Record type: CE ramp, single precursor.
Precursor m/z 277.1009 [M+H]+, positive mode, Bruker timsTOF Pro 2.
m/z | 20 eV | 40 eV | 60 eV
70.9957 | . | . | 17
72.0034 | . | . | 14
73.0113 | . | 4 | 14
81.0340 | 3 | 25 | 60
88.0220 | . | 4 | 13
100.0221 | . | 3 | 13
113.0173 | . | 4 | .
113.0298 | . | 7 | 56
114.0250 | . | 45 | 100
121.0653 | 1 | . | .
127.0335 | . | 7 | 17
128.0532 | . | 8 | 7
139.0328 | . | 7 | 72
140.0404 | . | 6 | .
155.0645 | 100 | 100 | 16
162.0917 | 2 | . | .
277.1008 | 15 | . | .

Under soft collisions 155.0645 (C7H11N2S+) leads; under hard collisions 114.0250 (C4H6N2S+) leads.
{"formula": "C14H16N2O2S", "smiles": "Cc1csc(N(C(=O)CCc2ccco2)C2CC2)n1"}
